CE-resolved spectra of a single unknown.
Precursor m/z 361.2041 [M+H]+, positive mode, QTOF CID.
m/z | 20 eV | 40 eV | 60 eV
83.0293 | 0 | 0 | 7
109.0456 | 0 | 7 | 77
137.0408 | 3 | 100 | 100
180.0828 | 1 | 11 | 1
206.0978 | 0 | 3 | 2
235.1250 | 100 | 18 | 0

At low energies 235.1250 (C13H16FN2O+) dominates the spectrum; 137.0408 (C8H6FO+) does so at high energies.
FRAGMENTS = 235.1250 C13H16FN2O+, 180.0828 C10H11FNO+, 137.0408 C8H6FO+, 109.0456 C7H6F+
FORMULA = C19H25FN4O2
NAME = 1-(3-fluoro-4-methylbenzoyl)-4-{[3-(2-methylpropyl)-1,2,4-oxadiazol-5-yl]methyl}piperazine
SMILES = Cc1ccc(C(=O)N2CCN(Cc3nc(CC(C)C)no3)CC2)cc1F
